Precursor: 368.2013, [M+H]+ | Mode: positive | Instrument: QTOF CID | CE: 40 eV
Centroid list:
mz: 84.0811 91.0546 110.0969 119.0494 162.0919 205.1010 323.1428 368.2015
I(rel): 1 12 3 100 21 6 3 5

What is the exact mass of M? 367.1930
Give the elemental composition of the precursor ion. C18H30N3O3S+
Peak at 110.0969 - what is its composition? C7H12N+
Which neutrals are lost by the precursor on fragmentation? C2H7N (dimethylamine or ethylamine) to 323.1428
Composition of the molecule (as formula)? C18H29N3O3S
Proper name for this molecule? 3-{[2-(2-methanesulfonamidoethyl)piperidin-1-yl]methyl}-N,N-dimethylbenzamide
What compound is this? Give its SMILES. CN(C)C(=O)c1cccc(CN2CCCCC2CCNS(C)(=O)=O)c1
